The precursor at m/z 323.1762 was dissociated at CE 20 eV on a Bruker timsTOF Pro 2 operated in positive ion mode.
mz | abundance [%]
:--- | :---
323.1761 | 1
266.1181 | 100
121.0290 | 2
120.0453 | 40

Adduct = [M+H]+
Candidate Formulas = C20H22N2O2 (+2.5 ppm), C12H26N4O4S (+4.5 ppm), C16H28ClFO3 (-6.8 ppm), C14H27ClN2O4 (+9.3 ppm); 27 CHNOPSFCl formulas within 10 ppm
Formula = C20H22N2O2
Smiles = Cc1ccc(CCC(=O)Nc2ccc(C(=O)NC3CC3)cc2)cc1
